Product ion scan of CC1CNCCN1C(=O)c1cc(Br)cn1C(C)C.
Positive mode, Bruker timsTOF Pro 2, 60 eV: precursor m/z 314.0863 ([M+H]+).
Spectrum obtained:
213.9865/23 C8H9BrNO+
171.9403/829 C5H3BrNO+
143.9450/1000 C4H3BrN+
116.9340/197
92.9336/202
83.0378/21 C4H5NO+
